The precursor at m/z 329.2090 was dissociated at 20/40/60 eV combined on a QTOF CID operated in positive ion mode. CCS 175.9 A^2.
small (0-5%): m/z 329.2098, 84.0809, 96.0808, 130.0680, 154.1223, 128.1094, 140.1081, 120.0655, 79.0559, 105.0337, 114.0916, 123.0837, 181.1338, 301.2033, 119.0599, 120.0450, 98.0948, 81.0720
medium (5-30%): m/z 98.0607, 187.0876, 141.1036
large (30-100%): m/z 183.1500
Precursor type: [M+H]+
Neutral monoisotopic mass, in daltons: 328.2012
Formula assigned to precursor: C17H25N6O+
Which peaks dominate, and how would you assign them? 183.1500 C10H19N2O+, 141.1036 C7H13N2O+, 98.0607 C5H8NO+, 84.0809 C5H10N+
Ion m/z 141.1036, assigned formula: C7H13N2O+
m/z 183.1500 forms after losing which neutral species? C7H6N4
What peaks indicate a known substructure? 84.0809 = tetrahydropyridinium (piperidine type)
Which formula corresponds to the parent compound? C17H24N6O
What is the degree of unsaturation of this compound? 9
Notes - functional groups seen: amide; primary amine; benzene ring; piperidine
Which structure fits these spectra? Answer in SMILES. CC1CC(N)CCN1C(=O)CCCn1nnc(-c2ccccc2)n1
